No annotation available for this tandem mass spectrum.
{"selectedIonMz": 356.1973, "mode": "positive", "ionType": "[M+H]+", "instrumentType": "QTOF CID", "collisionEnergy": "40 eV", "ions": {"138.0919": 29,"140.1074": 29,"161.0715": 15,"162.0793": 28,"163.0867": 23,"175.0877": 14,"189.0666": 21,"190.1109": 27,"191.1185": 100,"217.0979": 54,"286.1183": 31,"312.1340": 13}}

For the [M+H]+ case the neutral comes to 356.1973 - 1.0073 = 355.1900 Da.
Exam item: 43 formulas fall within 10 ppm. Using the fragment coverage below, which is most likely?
C20H25N3O3 +1.2 ppm, 100%
C15H26ClN7O +3.6 ppm, 100%
C16H21N9O +8.8 ppm, 100%
C20H25N3O3 and C16H21N9O explain the fragments about equally well. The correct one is C20H25N3O3 (+1.2 ppm, RDBE 10).
Assign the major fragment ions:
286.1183 C15H16N3O3+, loss of C5H10
217.0979 C12H13N2O2+, loss of C8H13NO
191.1185 C11H15N2O+, loss of C9H11NO2
190.1109 C11H14N2O+, loss of C9H12NO2
162.0793 C9H10N2O+, loss of C11H16NO2
140.1074 C8H14NO+, loss of C12H12N2O2
138.0919 C8H12NO+, loss of C12H14N2O2
Our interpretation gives N-(1-ethyl-2-oxo-1,2,3,4-tetrahydroquinolin-6-yl)-3-(pentan-3-yl)-1,2-oxazole-5-carboxamide (C20H25N3O3): CCC(CC)c1cc(C(=O)Nc2ccc3c(c2)CCC(=O)N3CC)on1
